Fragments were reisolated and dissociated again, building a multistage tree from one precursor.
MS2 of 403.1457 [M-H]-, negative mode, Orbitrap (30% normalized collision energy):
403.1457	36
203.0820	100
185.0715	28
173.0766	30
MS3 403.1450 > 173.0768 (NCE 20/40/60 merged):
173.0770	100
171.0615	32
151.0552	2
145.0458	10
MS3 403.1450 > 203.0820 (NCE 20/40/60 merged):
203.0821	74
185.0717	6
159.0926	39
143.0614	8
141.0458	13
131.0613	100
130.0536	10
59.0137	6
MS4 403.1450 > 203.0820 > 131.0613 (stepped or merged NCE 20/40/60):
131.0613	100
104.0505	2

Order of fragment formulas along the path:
C24H20FN2O3- -(C12H10N2O3)-> C12H10F-
C24H20FN2O3- -(C13H9FO)-> C11H11N2O2- -(C3H4O2)-> C8H7N2-
Composition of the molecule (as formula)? C24H21FN2O3
In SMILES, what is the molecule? CC(C(=O)Nc1cc(C#N)ccc1CCCC(=O)O)c1ccc(F)c2ccccc12
Putative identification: ONO-AE3-208
